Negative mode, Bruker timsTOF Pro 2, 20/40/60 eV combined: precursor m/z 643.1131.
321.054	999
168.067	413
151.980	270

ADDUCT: [2M-H]-
FORMULA: C12H13F3N2O3S
FRAGMENTS: 168.067 C8H10NO3-
SMILES: O=C(NC1CCC(C(=O)O)CC1)c1ncsc1C(F)(F)F
